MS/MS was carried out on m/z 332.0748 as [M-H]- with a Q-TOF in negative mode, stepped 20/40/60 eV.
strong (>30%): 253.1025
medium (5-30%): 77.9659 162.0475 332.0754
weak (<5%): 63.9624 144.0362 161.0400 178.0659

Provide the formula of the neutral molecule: C12H19N3O4S2
Can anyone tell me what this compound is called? 4-(phenylmethanesulfonamido)piperidine-1-sulfonamide
Predicted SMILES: c1ccccc1CS(=O)(=O)NC1CCN(S(N)(=O)=O)CC1
